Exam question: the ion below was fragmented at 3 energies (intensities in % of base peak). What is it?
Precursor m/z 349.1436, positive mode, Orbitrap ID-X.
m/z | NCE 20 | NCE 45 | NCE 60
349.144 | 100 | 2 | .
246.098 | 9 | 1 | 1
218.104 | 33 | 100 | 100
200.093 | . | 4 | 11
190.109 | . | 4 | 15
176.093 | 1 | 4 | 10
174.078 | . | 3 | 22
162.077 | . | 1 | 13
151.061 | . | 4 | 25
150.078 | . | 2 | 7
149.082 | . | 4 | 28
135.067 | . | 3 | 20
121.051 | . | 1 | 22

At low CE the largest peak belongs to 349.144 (C15H21N6O2S+); by high CE, 218.104 (C10H12N5O+) is largest.
Question: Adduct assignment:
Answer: [M+H]+
Question: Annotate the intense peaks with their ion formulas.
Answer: 218.104 C10H12N5O+; 200.093 C10H10N5+; 190.109 C9H12N5+; 174.078 C8H8N5+; 162.077 C7H8N5+; 135.067 C6H7N4+; 121.051 C5H5N4+
Question: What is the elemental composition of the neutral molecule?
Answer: C15H20N6O2S
Question: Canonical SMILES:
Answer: n1ccn2c(C)nnc2c1N1CCOC(C(=O)N2CCSCC2)C1
